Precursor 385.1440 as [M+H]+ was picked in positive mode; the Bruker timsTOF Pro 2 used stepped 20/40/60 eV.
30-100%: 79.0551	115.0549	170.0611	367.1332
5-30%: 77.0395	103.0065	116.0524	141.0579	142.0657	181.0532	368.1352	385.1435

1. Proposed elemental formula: C20H21ClN4O2
2. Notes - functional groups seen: amide, alcohol, nitrile, benzene ring, pyrazole, aryl chloride
3. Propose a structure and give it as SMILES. c1c(Cl)cnn1CC1CC(O)C(NC(=O)c2ccc(C3(C#N)CC3)cc2)C1
